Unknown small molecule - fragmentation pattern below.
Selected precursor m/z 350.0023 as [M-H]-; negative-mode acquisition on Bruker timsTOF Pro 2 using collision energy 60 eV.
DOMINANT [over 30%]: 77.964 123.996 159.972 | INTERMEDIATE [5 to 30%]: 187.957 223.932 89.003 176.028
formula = C13H15Cl2NO4S
name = (1r,4r)-4-(2,4-dichlorobenzenesulfonamido)cyclohexane-1-carboxylic acid
smiles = O=C(O)C1CCC(NS(=O)(=O)c2ccc(Cl)cc2Cl)CC1
